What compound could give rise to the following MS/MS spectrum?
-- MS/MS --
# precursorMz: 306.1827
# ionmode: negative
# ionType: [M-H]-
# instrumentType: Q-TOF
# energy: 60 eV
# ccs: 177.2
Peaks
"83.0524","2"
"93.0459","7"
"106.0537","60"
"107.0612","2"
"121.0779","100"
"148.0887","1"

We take [M-H]-, so the intact neutral weighs 306.1827 + 1.0073 = 307.1900 Da.
Filtering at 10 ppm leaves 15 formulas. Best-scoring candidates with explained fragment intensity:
C16H25N3O3 +1.3 ppm, 99%
C14H30NO4P -4.1 ppm, 99%
C14H22FN7 -6.8 ppm, 99%
C12H21N9O +10.0 ppm, 99%
Tie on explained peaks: C16H25N3O3 vs C14H22FN7. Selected C16H25N3O3 at +1.3 ppm, RDBE 6.
Which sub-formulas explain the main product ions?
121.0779 C7H9N2-, loss of C9H15NO3
106.0537 C6H6N2-, loss of C10H18NO3
93.0459 C5H5N2-, loss of C11H19NO3
These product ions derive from COCC1(C(=O)N2CCC(c3ncc[nH]3)CC2)CCOCC1, molecular formula C16H25N3O3.
